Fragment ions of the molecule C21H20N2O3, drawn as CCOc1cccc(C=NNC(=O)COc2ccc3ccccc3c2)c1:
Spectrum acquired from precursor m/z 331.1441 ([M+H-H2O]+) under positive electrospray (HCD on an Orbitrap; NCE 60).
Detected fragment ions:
53.038  85, 95.049  25, 122.060  56, 165.070  40, 180.081  100
